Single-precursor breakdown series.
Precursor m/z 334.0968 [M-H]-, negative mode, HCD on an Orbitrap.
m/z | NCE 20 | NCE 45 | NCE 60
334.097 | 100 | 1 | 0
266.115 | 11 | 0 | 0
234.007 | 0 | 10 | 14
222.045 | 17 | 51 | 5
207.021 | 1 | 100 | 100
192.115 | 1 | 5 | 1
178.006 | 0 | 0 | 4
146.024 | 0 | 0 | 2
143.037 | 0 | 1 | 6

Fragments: 234.007 C10H5ClN3O2-, 222.045 C10H9ClN3O-
Formula: C16H18ClN3O3
Smiles: Clc1ccc(OC)c(-c2cc(NC(=O)CC3CCOC3)n[nH]2)c1
